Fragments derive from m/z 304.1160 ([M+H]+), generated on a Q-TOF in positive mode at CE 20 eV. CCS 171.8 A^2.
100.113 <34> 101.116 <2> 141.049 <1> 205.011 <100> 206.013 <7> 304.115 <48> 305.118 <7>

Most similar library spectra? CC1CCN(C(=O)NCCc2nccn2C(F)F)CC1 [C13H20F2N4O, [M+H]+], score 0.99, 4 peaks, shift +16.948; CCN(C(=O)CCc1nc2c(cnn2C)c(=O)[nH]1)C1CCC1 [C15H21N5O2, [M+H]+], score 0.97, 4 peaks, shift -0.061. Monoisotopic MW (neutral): 303.1075. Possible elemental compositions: C12H21N3O2S2 (+4.0 ppm), C17H15F2NO2 (+5.4 ppm), C12H15F6NO (+9.7 ppm); 43 CHNOPSFCl formulas within 10 ppm. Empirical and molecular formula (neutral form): C12H21N3O2S2. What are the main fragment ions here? 205.011 C6H9N2O2S2+; 100.113 C6H14N+. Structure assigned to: N-[(2,4-dimethyl-1,3-thiazol-5-yl)methyl]-4-methylpiperidine-1-sulfonamide. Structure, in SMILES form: Cc1nc(C)c(CNS(=O)(=O)N2CCC(C)CC2)s1.
